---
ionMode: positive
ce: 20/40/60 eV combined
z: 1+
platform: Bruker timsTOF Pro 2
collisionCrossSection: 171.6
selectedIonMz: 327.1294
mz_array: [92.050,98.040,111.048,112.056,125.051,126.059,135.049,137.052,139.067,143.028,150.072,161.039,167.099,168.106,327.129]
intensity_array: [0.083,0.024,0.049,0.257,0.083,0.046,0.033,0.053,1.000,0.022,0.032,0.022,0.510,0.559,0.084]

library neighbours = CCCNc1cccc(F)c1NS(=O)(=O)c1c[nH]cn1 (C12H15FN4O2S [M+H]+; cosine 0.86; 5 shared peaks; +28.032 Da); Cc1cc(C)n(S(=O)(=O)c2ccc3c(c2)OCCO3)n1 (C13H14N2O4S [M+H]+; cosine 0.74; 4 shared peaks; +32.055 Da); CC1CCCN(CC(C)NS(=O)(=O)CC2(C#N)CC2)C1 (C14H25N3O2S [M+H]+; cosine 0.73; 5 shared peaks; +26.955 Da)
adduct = [M+H]+
candidate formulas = C14H19FN4O2S (+2.6 ppm), C13H23FO6S (+6.7 ppm), C12H27N2O2PS2 (-9.3 ppm), C13H18F4N2O3 (-9.9 ppm); 55 CHNOPSFCl formulas within 10 ppm
formula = C14H19FN4O2S
fragments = 167.099 C9H12FN2+, 139.067 C7H8FN2+, 112.056 C6H7FN+
groups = aniline nitrogen; sulfonamide; benzene ring; imidazole; aryl fluoride
smiles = CCCNc1cccc(F)c1NS(=O)(=O)c1cn(C)c(C)n1
